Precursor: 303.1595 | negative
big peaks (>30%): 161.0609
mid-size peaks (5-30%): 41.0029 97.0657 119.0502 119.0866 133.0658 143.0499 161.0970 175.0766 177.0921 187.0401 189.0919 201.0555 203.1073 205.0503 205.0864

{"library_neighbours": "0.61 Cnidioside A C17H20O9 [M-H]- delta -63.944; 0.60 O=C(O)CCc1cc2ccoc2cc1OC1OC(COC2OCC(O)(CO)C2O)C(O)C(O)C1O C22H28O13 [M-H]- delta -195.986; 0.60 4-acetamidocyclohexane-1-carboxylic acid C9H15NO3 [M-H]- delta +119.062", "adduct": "[M-H]-", "candidate_formulas": "C19H25FS (+2.2 ppm), C18H24O4 (-2.2 ppm), C11H21FN6O3 (+2.8 ppm), C9H23F3N6S (+3.5 ppm); 10 CHNOPSFCl formulas within 5 ppm", "formula": "C18H24O4", "class": "Benzoic acids and derivatives", "np_class": "Shikimates and Phenylpropanoids / Coumarins / Isocoumarins", "smiles": "c12cc(O)c(CCCC)c(O)c1C(=O)OC(CCC=CC)C2", "name": "(R)-7-butyl-6,8-dihydroxy-3-[(3E)-pent-3-en-1-yl]-3,4-dihydroisochromen-1-one", "instrument": "Orbitrap ID-X", "collision_energy": "NCE 60%"}
